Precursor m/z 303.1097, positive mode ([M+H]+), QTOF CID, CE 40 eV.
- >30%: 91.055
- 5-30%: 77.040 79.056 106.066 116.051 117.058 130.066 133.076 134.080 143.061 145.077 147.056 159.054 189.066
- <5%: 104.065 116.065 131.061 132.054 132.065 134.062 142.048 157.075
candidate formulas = C11H15FN4O5 (-0.7 ppm), C14H14N4O4 (+3.0 ppm), C13H25Cl2FS (-4.6 ppm); 49 CHNOPSFCl formulas within 10 ppm
formula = C14H14N4O4
fragments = 159.054 C9H7N2O+; 145.077 C9H9N2+; 133.076 C8H9N2+; 91.055 C7H7+; 77.040 C6H5+
diagnostic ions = 91.055 = benzyl/tropylium, 77.040 = phenyl
smiles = COCc1nn(Cc2nc(Cc3ccccc3)no2)c(=O)o1
name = 3-[(3-benzyl-1,2,4-oxadiazol-5-yl)methyl]-5-(methoxymethyl)-2,3-dihydro-1,3,4-oxadiazol-2-one
